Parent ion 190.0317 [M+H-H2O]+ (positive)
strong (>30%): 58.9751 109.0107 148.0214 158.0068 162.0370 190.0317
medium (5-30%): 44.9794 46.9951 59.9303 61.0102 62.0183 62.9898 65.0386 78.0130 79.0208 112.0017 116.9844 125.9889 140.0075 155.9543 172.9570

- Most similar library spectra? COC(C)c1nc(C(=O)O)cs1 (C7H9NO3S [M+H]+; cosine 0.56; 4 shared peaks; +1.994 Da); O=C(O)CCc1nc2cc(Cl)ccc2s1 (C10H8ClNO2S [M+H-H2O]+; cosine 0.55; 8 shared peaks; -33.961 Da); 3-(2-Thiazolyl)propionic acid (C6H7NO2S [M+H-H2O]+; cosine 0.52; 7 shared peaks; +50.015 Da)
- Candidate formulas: C10H9NO2S (-2.0 ppm), C5H10ClN5S (+2.1 ppm), C4H8F3NO5 (-2.3 ppm), C8H3F2N5 (-3.2 ppm), C5H9F4NOS (+4.3 ppm); 6 CHNOPSFCl formulas within 5 ppm
- Identify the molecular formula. C10H9NO2S
- Connectivity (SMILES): n1c(CCC(=O)O)sc2ccccc12
- Instrument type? Orbitrap ID-X
- Energy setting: stepped or merged NCE 20/45/60
